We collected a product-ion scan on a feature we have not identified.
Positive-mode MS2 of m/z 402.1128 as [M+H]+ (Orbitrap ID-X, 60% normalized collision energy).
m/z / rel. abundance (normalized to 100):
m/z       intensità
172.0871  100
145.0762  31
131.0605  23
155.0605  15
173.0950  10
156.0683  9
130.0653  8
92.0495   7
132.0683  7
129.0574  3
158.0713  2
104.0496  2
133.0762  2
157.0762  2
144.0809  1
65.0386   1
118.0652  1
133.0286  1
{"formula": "C19H19N3O5S", "smiles": "COC(=O)c1ccc(S(=O)(=O)Nc2cc(C)nn2-c2ccccc2)cc1OC"}
